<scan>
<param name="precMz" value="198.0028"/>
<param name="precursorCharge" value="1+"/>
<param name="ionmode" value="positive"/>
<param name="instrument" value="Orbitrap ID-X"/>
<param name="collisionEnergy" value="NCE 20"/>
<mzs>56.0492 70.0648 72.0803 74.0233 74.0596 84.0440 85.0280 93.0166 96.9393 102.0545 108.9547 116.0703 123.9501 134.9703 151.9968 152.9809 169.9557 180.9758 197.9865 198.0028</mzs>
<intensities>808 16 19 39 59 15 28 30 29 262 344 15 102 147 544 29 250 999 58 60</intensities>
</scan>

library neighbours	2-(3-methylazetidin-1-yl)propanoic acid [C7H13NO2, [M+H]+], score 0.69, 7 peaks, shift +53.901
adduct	[M+H]+
formula	C5H11NO2Se
class	Amino acids, peptides, and analogues
np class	Amino acids and Peptides > Small peptides > Aminoacids
smiles	C[Se]CCC(N)C(=O)O
name	L-selenomethionine
reported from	Homo sapiens, Allium sativum
